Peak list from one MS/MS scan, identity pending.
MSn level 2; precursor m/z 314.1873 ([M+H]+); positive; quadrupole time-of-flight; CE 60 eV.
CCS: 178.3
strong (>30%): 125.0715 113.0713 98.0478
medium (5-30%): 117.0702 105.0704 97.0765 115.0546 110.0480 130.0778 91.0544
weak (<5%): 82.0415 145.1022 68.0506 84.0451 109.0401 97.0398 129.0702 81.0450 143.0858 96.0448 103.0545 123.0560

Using [M+H]+, the arithmetic 314.1873 - 1.0073 gives 313.1800 Da for M.
10 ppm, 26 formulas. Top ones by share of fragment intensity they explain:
C15H24FN3O3 -0.5 ppm, 94%
C18H23N3O2 +3.2 ppm, 99%
C8H21F2N9O2 +4.5 ppm, 52%
C15H27N3O2S -7.6 ppm, 94%
C11H20FN9O +8.1 ppm, 99%
Rather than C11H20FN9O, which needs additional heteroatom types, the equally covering C18H23N3O2 is selected (+3.2 ppm, RDBE 9).
Annotated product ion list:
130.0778 C10H10+, loss of C8H14N3O2
125.0715 C6H9N2O+, loss of C12H15NO
117.0702 C9H9+, loss of C9H15N3O2
115.0546 C9H7+, loss of C9H17N3O2
113.0713 C5H9N2O+, loss of C13H15NO
110.0480 C5H6N2O+, loss of C13H18NO
105.0704 C8H9+, loss of C10H15N3O2
98.0478 C4H6N2O+, loss of C14H18NO
97.0765 C5H9N2+, loss of C13H15NO2
What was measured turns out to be COc1nn(C)cc1CNC(=O)C1(c2cccc(C)c2)CCC1, i.e. C18H23N3O2.
